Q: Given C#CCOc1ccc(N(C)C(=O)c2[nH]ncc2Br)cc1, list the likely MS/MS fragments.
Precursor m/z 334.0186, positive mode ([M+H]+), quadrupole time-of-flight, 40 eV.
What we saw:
peak_mz:
108.0456; 119.0732; 122.0610; 147.0691; 162.0918; 172.9351
I:
14.2; 2.9; 14.3; 8.4; 10.4; 100.0
annotation:
-; C8H9N+; C7H8NO+; C9H9NO+; C10H12NO+; C4H2BrN2O+
